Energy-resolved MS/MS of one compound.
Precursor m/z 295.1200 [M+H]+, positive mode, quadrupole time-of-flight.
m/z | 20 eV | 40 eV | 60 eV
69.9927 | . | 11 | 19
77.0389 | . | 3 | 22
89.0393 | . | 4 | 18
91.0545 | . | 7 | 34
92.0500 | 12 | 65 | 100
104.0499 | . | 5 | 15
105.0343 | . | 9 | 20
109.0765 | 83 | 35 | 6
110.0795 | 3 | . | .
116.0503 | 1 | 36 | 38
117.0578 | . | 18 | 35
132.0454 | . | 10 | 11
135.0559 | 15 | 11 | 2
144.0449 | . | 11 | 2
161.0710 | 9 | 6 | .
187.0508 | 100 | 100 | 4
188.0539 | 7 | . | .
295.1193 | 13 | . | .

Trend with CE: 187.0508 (C10H7N2O2+) dominant early, 92.0500 (C6H6N+) dominant late.
1. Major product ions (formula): 187.0508 C10H7N2O2+; 144.0449 C9H6NO+; 135.0559 C7H7N2O+; 117.0578 C8H7N+; 116.0503 C8H6N+; 109.0765 C6H9N2+; 92.0500 C6H6N+; 77.0389 C6H5+
2. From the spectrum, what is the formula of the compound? C16H14N4O2
3. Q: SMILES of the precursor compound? O=C(NCc1ccccn1)Nc1cc(-c2ccccc2)on1
4. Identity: 3-(5-phenyl-1,2-oxazol-3-yl)-1-[(pyridin-2-yl)methyl]urea
